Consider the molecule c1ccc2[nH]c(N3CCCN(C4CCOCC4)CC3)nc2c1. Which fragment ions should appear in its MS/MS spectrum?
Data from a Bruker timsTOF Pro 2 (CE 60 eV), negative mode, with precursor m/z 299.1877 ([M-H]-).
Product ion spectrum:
|Ion m/z|Abundance|Ion|
|---:|---:|---:|
|117.045|42|C7H5N2-|
|131.048|17||
|131.061|10|C8H7N2-|
|132.056|79|C7H6N3-|
|142.041|27|C8H4N3-|
|144.056|52|C8H6N3-|
|156.057|9|C9H6N3-|
|158.072|100|C9H8N3-|
CCS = 170.9
